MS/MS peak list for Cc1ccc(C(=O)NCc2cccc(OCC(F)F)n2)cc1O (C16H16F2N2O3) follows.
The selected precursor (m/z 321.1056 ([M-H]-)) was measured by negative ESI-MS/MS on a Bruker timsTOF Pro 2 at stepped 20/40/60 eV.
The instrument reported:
# Strong (above 30% of base peak)
301.100 [C16H14FN2O3-] 321.106 [C16H15F2N2O3-] 257.094 [C14H13N2O3-]
# Medium (5-30%)
94.030 [C5H4NO-] 106.043 [C7H6O-] 107.050 [C7H7O-] 149.036 121.041 [C6H5N2O-]
